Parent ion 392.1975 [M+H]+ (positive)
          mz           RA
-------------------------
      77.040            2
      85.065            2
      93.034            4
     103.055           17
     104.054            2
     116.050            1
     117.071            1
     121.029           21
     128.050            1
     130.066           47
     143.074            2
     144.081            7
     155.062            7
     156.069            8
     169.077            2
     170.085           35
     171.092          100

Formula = C23H25N3O3
Fragments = 171.092 C11H11N2+; 170.085 C11H10N2+; 130.066 C9H8N+; 121.029 C7H5O2+; 103.055 C8H7+
Groups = amide; benzene ring; imidazole
Smiles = Cn1ccnc1C(NC(=O)c1ccc(OCC2CCCO2)cc1)c1ccccc1
Instrument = Bruker timsTOF Pro 2
Collision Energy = 60 eV
Ccs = 205.9
